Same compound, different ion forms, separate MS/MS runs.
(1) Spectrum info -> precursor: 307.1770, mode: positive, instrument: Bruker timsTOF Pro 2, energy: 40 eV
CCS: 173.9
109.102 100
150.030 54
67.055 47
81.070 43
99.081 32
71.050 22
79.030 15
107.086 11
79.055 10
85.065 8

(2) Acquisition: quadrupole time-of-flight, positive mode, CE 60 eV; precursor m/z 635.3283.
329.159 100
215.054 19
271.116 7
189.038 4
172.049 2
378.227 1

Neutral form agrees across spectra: 306.1697 from 307.1770 as [M+H]+, 306.1695 from 635.3283 as [2M+Na]+.
Formula: C15H22N4O3
Fragments: from the [2M+Na]+ precursor, 329.159 C15H22N4NaO3+; 271.116 C12H16N4NaO2+; 215.054 C8H8N4NaO2+; 189.038 C6H6N4NaO2+
Smiles: CCC1(CC)C(NC(=O)c2nccnc2C(N)=O)CC1OC
